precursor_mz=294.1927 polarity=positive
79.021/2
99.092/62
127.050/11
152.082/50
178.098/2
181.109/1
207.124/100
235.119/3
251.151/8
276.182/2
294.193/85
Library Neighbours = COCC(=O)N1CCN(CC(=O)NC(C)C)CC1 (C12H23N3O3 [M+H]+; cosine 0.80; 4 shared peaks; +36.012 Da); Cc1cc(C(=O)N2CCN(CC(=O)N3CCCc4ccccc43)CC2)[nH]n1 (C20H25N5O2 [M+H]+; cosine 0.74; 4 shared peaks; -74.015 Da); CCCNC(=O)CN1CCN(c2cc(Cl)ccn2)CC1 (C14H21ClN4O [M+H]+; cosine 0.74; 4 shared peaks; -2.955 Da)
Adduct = [M+H]+
Formula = C14H23N5O2
Fragments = 251.151 C12H19N4O2+; 235.119 C11H15N4O2+; 207.124 C10H15N4O+; 152.082 C7H10N3O+; 99.092 C5H11N2+
Smiles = CC(C)NC(=O)CN1CCN(C(=O)c2cn(C)cn2)CC1
Instrument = Orbitrap ID-X
Collision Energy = 20% (normalized)
